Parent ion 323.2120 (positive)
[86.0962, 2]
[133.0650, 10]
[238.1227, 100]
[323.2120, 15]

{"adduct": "[M+H]+", "candidate_formulas": "C21H26N2O (+0.7 ppm), C11H24F2N8O (+1.9 ppm), C18H27FN2O2 (-2.9 ppm), C16H26F4N2 (+4.7 ppm); 7 CHNOPSFCl formulas within 5 ppm", "formula": "C21H26N2O", "smiles": "Cc1ccc(C(=O)Nc2ccc(CN3CCCCC3)cc2)cc1C", "instrument": "Orbitrap ID-X", "collision_energy": "NCE 15"}
